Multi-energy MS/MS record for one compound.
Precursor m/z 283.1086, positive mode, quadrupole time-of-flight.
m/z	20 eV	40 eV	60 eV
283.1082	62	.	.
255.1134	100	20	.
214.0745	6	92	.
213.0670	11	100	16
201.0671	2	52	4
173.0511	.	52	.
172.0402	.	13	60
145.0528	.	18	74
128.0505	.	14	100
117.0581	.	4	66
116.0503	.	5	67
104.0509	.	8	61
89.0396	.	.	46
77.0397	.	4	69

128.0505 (C9H6N+) becomes the base peak at high energy, while 255.1134 (C15H15N2O2+) holds that role at low energy.
Question: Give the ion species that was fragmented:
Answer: [M+H-NH3]+
Question: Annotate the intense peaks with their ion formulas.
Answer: 255.1134 C15H15N2O2+; 214.0745 C12H10N2O2+; 213.0670 C12H9N2O2+; 201.0671 C11H9N2O2+; 145.0528 C9H7NO+; 128.0505 C9H6N+; 117.0581 C8H7N+; 116.0503 C8H6N+
Question: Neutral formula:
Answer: C16H17N3O3
Question: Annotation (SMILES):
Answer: Cc1cccc(NC(=O)c2coc(CC3CC3)n2)c1C(N)=O
